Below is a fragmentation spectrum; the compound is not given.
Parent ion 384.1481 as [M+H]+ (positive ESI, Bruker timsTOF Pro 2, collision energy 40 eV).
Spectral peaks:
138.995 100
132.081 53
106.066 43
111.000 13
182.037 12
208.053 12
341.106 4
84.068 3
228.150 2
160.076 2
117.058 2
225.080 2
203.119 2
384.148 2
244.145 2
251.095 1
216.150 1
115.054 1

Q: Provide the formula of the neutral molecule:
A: C21H22ClN3O2
Q: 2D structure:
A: O=C1Nc2ccccc2CCC1N1CCN(C(=O)c2ccc(Cl)cc2)CC1
